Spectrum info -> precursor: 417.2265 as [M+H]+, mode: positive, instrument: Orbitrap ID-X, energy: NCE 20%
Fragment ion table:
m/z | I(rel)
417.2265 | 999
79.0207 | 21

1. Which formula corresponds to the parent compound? C24H32O6
